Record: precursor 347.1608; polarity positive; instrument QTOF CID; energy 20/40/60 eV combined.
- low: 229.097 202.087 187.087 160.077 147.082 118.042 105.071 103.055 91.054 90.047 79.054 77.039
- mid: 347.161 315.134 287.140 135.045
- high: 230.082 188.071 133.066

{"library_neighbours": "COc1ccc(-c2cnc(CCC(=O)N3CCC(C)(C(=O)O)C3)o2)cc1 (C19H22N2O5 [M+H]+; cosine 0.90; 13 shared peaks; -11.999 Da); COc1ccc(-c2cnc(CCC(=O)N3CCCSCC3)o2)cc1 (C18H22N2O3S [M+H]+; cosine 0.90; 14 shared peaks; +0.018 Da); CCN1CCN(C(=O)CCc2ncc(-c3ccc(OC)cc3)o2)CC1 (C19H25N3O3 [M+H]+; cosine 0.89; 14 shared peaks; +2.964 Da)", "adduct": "[M+H]+", "formula": "C18H22N2O5", "precursor_ion": "C18H23N2O5+", "fragments": "315.134 C17H19N2O4+; 287.140 C16H19N2O3+; 230.082 C13H12NO3+; 229.097 C13H13N2O2+; 188.071 C11H10NO2+", "neutral_losses": "CH4O (methanol) to 315.134", "diagnostic_ions": "77.039 = phenyl", "smiles": "COC(=O)C(C)(C)NC(=O)CCc1ncc(-c2ccc(OC)cc2)o1"}
